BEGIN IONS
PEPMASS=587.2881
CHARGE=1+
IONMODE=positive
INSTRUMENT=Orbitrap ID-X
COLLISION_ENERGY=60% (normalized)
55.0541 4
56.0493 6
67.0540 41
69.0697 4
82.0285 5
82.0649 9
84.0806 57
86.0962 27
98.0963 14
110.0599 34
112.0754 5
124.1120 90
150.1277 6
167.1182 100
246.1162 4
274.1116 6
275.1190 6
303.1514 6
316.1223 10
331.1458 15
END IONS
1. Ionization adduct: [M+H]+
2. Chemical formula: C33H38N4O6
3. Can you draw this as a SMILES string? CCc1c2c(nc3ccc(OC(=O)N4CCC(N5CCCCC5)CC4)cc13)-c1cc3c(c(=O)n1C2)COC(=O)C3(O)CC
4. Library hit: irinotecan
